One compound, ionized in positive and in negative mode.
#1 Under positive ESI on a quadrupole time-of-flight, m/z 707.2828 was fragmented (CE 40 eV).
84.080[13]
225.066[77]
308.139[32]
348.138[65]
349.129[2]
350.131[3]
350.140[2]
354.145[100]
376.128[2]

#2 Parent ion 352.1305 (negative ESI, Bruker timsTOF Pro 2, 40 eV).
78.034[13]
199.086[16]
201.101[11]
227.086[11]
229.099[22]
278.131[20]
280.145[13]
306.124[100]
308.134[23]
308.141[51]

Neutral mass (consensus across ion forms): 353.1378 from 707.2828 as [2M+H]+; 353.1378 from 352.1305 as [M-H]-
1. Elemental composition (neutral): C19H19N3O4
2. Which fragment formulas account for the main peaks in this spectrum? from the [2M+H]+ precursor, 354.145 C19H20N3O4+; 308.139 C18H18N3O2+; 225.066 C13H9N2O2+; 84.080 C5H10N+
3. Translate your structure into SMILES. O=C(Nc1cccc(C(=O)N2CCCCC2C(=O)O)c1)c1cccnc1
